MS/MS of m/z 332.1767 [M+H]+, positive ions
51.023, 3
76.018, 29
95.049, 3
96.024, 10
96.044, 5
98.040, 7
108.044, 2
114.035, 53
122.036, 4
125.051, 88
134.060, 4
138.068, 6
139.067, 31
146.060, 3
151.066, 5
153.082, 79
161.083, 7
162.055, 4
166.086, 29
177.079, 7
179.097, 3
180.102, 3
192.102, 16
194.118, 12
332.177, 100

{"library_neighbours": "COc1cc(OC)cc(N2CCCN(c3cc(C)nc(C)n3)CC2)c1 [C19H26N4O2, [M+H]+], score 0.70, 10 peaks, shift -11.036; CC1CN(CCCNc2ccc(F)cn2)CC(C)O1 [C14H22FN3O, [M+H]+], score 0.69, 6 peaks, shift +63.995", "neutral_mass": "331.1696", "formula": "C18H22FN3O2", "fragments": "153.082 C8H10FN2+, 139.067 C7H8FN2+, 125.051 C6H6FN2+", "smiles": "O(C)c1cc(OC)cc(N2CCCN(c3cccc(F)n3)CC2)c1", "instrument": "Orbitrap ID-X, MSn scans merged into one pseudo-MS2", "collision_energy": "stepped or merged NCE 20/40/45/60"}
